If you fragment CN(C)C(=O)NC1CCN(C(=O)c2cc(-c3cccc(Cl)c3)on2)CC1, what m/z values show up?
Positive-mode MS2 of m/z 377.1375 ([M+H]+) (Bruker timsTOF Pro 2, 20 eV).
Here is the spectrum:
HIGH, above 30% of base peak: 332.080 [C16H15ClN3O3+] / 377.138 [C18H22ClN4O3+]
MID, 5-30%: 72.045 [C3H6NO+] / 84.081 [C5H10N+] / 198.124 [C9H16N3O2+] / 235.027 [C11H8ClN2O2+] / 288.091 [C15H15ClN3O+] / 289.075 [C15H14ClN2O2+]
LOW, below 5%: 89.071 [C3H9N2O+] / 110.060 [C6H8NO+] / 153.066 [C7H9N2O2+]
Ion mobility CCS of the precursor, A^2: 191.5
